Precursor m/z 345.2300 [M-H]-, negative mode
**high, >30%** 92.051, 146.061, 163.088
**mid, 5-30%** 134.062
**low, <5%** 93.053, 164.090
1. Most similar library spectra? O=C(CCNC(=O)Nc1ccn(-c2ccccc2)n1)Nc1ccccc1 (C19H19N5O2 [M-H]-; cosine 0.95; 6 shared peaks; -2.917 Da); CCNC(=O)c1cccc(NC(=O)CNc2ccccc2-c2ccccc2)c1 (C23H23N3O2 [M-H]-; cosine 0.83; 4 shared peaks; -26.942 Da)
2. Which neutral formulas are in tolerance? C19H30N4O2 (+1.2 ppm), C16H31FN4O3 (-2.1 ppm), C17H35N2O3P (-3.6 ppm), C12H27FN10O (+5.6 ppm); 16 CHNOPSFCl formulas within 10 ppm
3. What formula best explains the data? C19H30N4O2
4. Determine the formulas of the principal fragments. 163.088 C9H11N2O-, 146.061 C9H8NO-, 134.062 C8H8NO-, 92.051 C6H6N-
5. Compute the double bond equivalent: 7
6. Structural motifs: amide; tertiary amine; urea; benzene ring; pyrrolidine
7. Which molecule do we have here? 3-[({[1-(2-methylpropyl)pyrrolidin-3-yl]methyl}carbamoyl)amino]-N-phenylpropanamide
8. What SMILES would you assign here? CC(C)CN1CCC(CNC(=O)NCCC(=O)Nc2ccccc2)C1
9. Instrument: Bruker timsTOF Pro 2
10. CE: 40 eV
11. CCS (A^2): 187.2
